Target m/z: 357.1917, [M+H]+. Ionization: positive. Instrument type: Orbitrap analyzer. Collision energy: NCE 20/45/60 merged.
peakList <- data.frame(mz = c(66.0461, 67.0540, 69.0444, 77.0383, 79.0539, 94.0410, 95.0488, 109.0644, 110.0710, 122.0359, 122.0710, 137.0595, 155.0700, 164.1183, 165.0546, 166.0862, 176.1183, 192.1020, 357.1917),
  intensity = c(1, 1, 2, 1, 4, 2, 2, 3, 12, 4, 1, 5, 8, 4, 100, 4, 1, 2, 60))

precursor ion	C19H25N4O3+
fragments	165.0546 C9H9O3+, 137.0595 C8H9O2+, 110.0710 C5H8N3+
formula	C19H24N4O3
rdbe	10
smiles	COc1ccc(C(=O)N2CCC(Nc3ccnc(C)n3)CC2)cc1OC
